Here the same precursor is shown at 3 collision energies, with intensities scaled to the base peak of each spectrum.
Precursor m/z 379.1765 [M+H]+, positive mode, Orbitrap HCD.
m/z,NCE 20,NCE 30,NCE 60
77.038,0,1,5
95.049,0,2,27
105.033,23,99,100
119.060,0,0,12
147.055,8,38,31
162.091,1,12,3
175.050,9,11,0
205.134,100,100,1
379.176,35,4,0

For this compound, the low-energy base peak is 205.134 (C12H17N2O+) and the high-energy base peak is 105.033 (C7H5O+).
FORMULA: C21H22N4O3
SMILES: O=C(Cn1c(=O)[nH]c2ccccc21)N1CCCN(C(=O)c2ccccc2)CC1
